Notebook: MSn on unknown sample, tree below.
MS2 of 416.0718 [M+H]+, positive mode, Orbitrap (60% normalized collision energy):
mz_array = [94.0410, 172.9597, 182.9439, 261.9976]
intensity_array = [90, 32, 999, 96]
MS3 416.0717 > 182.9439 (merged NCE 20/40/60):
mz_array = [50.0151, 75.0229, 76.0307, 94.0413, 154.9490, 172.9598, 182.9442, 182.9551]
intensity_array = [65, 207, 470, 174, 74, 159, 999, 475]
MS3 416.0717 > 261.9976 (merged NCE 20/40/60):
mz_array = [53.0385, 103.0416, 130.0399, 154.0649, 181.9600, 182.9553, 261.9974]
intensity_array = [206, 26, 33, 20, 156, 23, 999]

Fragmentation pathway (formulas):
C18H19BrN5O2+ -(C11H15N5O)-> C7H4BrO+
C18H19BrN5O2+ -(C7H10N2O2)-> C11H9BrN3+
FORMULA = C18H18BrN5O2
SMILES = CCCc1cc(=O)nc(-n2nc(C)cc2NC(=O)c2ccccc2Br)[nH]1
